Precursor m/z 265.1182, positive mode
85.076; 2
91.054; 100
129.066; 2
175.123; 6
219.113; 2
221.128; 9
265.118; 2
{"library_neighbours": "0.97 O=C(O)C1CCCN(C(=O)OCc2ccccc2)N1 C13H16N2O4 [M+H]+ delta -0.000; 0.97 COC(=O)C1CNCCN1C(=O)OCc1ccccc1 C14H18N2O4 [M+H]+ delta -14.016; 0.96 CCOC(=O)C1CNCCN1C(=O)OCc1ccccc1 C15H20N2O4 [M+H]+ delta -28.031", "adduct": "[M+H]+", "formula": "C13H16N2O4", "fragments": "221.128 C12H17N2O2+; 175.123 C11H15N2+; 91.054 C7H7+", "smiles": "OC(=O)C1CN(C(=O)OCc2ccccc2)CCN1", "instrument": "Orbitrap ID-X", "collision_energy": "NCE 20"}
